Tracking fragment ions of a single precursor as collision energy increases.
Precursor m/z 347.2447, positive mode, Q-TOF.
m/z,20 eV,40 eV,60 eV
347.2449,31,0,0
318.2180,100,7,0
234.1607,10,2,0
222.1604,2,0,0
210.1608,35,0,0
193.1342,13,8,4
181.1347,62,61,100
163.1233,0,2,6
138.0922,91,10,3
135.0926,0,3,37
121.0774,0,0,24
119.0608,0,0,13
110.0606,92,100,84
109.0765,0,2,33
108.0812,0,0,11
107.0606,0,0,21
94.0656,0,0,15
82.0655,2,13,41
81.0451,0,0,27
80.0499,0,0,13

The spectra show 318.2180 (C18H28N3O2+) as the strongest signal at low energy, with 181.1347 (C10H17N2O+) taking its place at high energy.
- What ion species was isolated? [M+H]+
- What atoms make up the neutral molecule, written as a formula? C19H30N4O2
- What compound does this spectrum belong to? [(3,5-diethyl-1,2-oxazol-4-yl)methyl]({[(2R,3S)-2-(1-ethyl-1H-pyrazol-5-yl)oxan-3-yl]methyl})amine
- Compound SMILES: CCc1noc(CC)c1CNCC1CCCOC1c1ccnn1CC
